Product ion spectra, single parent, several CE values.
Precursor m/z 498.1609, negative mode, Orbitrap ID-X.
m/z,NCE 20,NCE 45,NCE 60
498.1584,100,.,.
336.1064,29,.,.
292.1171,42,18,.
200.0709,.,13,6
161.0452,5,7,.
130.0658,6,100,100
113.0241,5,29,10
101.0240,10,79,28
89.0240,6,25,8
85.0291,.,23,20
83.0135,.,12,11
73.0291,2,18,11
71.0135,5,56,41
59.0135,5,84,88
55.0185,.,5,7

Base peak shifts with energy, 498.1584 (C22H28NO12-) first, then 130.0658 (C9H8N-) at the top of the ramp.
ADDUCT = [M-H]-
FORMULA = C22H29NO12
CLASS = Nucleosides, nucleotides, and analogues > Nucleoside and nucleotide analogues > 1-pyranosylindoles
SMILES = O=C(O)Cc1cn(C2OC(CO)C(O)C(O)C2OC2OC(CO)C(O)C(O)C2O)c2ccccc12
